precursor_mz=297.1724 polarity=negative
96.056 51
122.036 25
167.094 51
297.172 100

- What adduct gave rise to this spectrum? [M-H]-
- Formula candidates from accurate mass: C17H22N4O (+1.1 ppm), C17H30S2 (+2.6 ppm), C10H19FN10 (+6.2 ppm), C11H24F2N4O3 (-6.6 ppm), C12H28FN2O3P (-8.3 ppm); 17 CHNOPSFCl formulas within 10 ppm
- Assigned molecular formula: C17H22N4O
- Best-matching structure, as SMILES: CNCC(=O)Nc1c(C)cnn1C1CCCc2ccccc21
- MS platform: Bruker timsTOF Pro 2
- CE: stepped 20/40/60 eV
- Collision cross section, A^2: 175.4
